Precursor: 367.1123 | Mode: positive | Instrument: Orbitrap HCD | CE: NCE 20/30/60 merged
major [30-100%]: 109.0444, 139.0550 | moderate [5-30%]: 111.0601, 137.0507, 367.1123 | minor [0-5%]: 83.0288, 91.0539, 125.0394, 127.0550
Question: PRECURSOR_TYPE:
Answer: [M+H]+
Question: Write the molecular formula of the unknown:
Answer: C17H19FN2O4S
Question: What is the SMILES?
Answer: COc1ccc(Cn2cccc(S(=O)(=O)N3CCCC3)c2=O)cc1F
Question: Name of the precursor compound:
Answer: 1-[(3-FLUORO-4-METHOXYPHENYL)METHYL]-3-(PYRROLIDINE-1-SULFONYL)-1,2-DIHYDROPYRIDIN-2-ONE
